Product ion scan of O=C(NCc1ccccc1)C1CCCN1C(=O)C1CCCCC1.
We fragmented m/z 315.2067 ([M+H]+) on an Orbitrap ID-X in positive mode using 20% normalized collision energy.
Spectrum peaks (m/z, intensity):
70.0651 [59%], 83.0858 [3%], 180.1386 [84%], 205.1340 [8%], 208.1336 [100%]
